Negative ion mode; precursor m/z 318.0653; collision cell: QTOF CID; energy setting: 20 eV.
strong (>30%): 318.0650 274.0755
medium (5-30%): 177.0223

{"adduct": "[M-H]-", "formula": "C15H14ClN3O3", "neutral_losses": "CO2 (carbon dioxide) to 274.0755", "smiles": "O=C(O)C1CCCN1C(=O)c1cc(-c2ccc(Cl)cc2)n[nH]1"}
